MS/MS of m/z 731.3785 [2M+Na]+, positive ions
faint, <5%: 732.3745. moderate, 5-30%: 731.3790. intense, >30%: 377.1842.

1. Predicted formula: C21H26N2O3
2. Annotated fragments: 377.1842 C21H26N2NaO3+
3. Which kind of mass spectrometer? Bruker timsTOF Pro 2
4. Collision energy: 20 eV
5. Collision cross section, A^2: 282.0
